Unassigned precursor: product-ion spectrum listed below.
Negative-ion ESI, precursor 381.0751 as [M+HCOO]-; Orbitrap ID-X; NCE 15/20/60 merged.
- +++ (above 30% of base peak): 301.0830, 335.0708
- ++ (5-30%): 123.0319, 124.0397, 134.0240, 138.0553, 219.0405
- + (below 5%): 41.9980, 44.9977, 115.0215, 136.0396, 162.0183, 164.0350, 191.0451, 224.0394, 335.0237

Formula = C15H16N2O5S
Smiles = O1COc2cc(NC(=O)CN3C(=O)C(C)SC(C)C3=O)ccc21
